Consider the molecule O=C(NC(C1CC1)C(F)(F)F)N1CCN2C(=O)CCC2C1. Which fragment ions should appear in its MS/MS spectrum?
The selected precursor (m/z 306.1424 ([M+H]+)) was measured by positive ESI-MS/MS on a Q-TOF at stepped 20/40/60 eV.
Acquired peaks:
peak_mz  Relative intensity  Annotation
84.068  2  C4H8N2+
96.081  3  C6H10N+
97.076  5  C5H9N2+
98.061  4  C5H8NO+
103.036  3  C5H5F2+
124.076  3  C7H10NO+
125.072  22
139.087  8  C7H11N2O+
141.103  10  C7H13N2O+
167.082  100  C8H11N2O2+
306.143  10  C13H19F3N3O2+
Ion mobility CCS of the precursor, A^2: 170.0
